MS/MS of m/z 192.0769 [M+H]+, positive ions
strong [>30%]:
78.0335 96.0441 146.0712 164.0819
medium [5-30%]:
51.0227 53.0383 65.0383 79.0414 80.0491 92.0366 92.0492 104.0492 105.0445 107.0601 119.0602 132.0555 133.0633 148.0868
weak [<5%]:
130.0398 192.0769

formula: C9H9N3O2
precursor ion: C9H10N3O2+
neutral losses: CO (carbon monoxide) to 164.0819; CO2 (carbon dioxide) to 148.0868; CH2O2 (formic acid (or H2O + CO)) to 146.0712
smiles: Cc1nn(C)c2ncc(C(=O)O)cc12
name: 1,3-dimethyl-1H-pyrazolo[3,4-b]pyridine-5-carboxylic acid
instrument: Orbitrap ID-X
collision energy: NCE 60%
